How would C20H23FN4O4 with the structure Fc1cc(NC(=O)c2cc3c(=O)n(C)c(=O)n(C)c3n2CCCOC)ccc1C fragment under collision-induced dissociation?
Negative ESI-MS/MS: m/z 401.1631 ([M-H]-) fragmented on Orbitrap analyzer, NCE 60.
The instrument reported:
mass:163.038, i:28; mass:164.087, i:3; mass:178.061, i:100, assignment:C8H8N3O2-; mass:329.105, i:6
